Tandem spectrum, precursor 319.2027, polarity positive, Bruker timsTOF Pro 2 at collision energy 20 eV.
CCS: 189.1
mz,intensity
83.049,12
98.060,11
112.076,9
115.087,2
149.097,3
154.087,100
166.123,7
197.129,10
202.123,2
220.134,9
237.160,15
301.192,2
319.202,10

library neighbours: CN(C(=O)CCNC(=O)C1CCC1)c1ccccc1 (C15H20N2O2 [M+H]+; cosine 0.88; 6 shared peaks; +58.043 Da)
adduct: [M+H]+
neutral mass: 318.1943
formula: C18H26N2O3
smiles: Cc1cc(C)cc(OCCNC(=O)CCNC(=O)C2CC2C)c1
name: N-[2-(3,5-dimethylphenoxy)ethyl]-3-[(2-methylcyclopropyl)formamido]propanamide
